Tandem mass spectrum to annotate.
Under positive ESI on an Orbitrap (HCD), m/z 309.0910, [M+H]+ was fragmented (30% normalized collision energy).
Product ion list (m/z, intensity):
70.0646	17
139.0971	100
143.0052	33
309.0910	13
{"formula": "C14H14ClFN4O", "groups": "amide; benzene ring; pyrrolidine; aryl fluoride; aryl chloride", "smiles": "O=C(Cc1c(F)cccc1Cl)N1CCC(n2nccn2)C1"}
